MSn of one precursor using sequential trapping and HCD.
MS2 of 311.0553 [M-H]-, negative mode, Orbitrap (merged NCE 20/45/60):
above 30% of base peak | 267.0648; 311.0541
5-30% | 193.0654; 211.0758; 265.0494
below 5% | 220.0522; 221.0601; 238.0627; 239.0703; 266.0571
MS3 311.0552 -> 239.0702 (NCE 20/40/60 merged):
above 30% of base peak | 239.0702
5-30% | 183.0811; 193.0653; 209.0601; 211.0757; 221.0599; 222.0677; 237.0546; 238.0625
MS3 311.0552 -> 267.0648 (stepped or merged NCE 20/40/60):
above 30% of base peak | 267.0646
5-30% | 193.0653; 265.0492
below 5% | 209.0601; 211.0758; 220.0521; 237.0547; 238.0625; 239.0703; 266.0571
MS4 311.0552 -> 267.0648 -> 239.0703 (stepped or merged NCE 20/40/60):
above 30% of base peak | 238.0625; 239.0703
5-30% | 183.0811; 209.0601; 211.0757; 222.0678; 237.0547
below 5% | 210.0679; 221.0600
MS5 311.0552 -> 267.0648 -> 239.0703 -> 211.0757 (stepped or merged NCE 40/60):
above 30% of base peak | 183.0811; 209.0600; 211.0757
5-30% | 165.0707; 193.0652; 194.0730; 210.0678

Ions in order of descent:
C17H11O6- -(C2O3)-> C15H11O3-
C17H11O6- -(CO2)-> C16H11O4- -(CO)-> C15H11O3- -(CO)-> C14H11O2-
1. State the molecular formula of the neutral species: C17H12O6
2. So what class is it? Naphthalenecarboxylic acids and derivatives
3. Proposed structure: O=C(O)c1cc(-c2ccc(O)c(O)c2)c2cc(O)c(O)cc2c1
4. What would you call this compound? KS IV
